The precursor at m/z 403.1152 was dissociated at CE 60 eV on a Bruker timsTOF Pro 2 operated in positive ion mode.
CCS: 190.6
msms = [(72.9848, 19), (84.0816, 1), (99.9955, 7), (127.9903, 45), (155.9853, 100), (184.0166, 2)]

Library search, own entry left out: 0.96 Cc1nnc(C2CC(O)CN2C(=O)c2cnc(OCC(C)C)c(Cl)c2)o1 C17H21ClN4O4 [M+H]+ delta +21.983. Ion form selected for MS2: [M+H]+. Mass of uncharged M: 402.1070. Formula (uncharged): C17H18ClF3N4O2. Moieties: amide; pyridine; piperidine; pyrazole; trifluoromethyl; aryl chloride. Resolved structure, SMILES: CCOc1ncc(C(=O)N2CCCC(n3ccc(C(F)(F)F)n3)C2)cc1Cl.
